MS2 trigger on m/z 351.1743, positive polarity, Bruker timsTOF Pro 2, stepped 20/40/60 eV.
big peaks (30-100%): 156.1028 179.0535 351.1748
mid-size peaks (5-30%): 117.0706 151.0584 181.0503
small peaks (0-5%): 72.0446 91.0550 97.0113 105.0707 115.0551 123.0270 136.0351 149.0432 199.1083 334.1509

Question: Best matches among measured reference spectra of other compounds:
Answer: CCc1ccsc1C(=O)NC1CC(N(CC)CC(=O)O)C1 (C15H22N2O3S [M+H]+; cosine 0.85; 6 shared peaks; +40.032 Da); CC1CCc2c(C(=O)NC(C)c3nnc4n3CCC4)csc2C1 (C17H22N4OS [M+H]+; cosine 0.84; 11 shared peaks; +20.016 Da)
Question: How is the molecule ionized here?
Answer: [M+H]+
Question: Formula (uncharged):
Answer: C18H26N2O3S
Question: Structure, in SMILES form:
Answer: CC1CCc2c(C(=O)NCC3CCC(C(=O)N(C)C)O3)csc2C1
